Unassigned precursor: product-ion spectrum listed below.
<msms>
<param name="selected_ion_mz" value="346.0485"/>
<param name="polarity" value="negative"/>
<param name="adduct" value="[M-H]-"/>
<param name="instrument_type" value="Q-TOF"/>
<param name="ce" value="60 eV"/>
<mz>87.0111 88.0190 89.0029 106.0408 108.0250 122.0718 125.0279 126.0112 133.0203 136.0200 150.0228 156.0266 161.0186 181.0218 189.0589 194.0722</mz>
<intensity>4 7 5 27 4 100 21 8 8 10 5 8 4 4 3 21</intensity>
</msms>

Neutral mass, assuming [M-H]-: 346.0485 + 1.0073 = 347.0558 Da.
formula_candidates=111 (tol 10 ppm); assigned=C13H12F3N3O3S; error=+1.8 ppm; rdbe=8
Sub-formulas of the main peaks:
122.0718 C6H8N3-, loss of C7H3F3O3S
106.0408 C5H4N3-, loss of C8H7F3O3S
89.0029 C6HO-, loss of C7H10F3N3O2S
88.0190 C6H2N-, loss of C7H9F3N2O3S
Substructures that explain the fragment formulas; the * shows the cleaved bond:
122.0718 *Nc1nc(C)cc(C)n1
Compound: Cc1cc(C)nc(NS(=O)(=O)c2ccc(OC(F)F)c(F)c2)n1; Formula: C13H12F3N3O3S
